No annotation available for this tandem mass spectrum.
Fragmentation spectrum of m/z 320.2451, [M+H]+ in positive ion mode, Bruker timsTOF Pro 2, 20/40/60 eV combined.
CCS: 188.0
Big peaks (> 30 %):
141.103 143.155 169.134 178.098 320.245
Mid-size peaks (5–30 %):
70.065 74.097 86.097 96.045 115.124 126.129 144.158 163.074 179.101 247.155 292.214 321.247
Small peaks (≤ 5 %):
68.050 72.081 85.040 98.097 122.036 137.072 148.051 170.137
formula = C17H29N5O
smiles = CCN(CC)C1CCN(C(=O)Nc2cnc(C(C)(C)C)nc2)C1
name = N-(2-tert-butylpyrimidin-5-yl)-3-(diethylamino)pyrrolidine-1-carboxamide
